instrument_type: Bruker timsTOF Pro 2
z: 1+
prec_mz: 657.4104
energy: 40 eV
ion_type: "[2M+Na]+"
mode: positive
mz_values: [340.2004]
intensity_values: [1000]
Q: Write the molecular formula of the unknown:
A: C18H27N3O2
Q: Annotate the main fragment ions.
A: 340.2004 C18H27N3NaO2+
